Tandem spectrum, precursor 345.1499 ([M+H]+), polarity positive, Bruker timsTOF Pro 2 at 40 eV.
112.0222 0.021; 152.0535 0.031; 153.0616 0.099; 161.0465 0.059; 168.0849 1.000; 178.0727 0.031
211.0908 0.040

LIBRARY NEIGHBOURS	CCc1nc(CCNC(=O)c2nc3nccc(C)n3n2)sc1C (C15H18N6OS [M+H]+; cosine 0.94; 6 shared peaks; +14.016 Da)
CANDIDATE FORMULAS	C13H29O6PS (+1.1 ppm), C16H20N6OS (+2.0 ppm), C11H15F3N10 (-2.0 ppm), C15H31Cl2O2P (-3.6 ppm), C18H21ClN4O (+6.5 ppm); 67 CHNOPSFCl formulas within 10 ppm
FORMULA	C16H20N6OS
PRECURSOR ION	C16H21N6OS+
FRAGMENTS	211.0908 C10H15N2OS+, 168.0849 C9H14NS+, 161.0465 C7H5N4O+, 153.0616 C8H11NS+, 152.0535 C8H10NS+
SMILES	Cc1ccnc2nc(C(=O)NCCc3nc(C(C)(C)C)cs3)nn12
